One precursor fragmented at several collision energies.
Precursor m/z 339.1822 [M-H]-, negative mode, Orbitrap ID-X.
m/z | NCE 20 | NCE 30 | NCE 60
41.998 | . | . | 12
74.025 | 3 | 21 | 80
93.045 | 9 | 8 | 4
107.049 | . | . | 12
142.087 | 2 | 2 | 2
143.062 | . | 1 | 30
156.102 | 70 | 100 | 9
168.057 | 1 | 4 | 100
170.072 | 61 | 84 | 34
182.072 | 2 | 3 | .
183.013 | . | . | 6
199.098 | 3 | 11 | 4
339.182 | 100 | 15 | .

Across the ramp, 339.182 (C19H23N4O2-) is the base peak at the low end and 168.057 (C10H6N3-) at the high end.
{"fragments": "199.098 C11H11N4-; 170.072 C10H8N3-; 168.057 C10H6N3-; 156.102 C8H14NO2-; 143.062 C9H7N2-; 107.049 C5H5N3-; 74.025 C2H4NO2-; 41.998 CNO-", "formula": "C19H24N4O2", "smiles": "O=C(COC1CCCCC1)N1CCc2[nH]cnc2C1c1cccnc1"}
